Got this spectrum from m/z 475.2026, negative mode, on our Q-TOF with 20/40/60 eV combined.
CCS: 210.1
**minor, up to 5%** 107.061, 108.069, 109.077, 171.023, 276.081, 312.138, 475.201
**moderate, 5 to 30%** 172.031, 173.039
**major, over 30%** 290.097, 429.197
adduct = [M+HCOO]-
formula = C22H30N4O3S
name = 2-[4-(2,3-dihydro-1H-indole-1-sulfonyl)-3,5-dimethyl-1H-pyrazol-1-yl]-N-(2-methylcyclohexyl)acetamide
smiles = C1CCC(C)C(NC(=O)Cn2nc(C)c(S(=O)(=O)N3CCc4ccccc43)c2C)C1
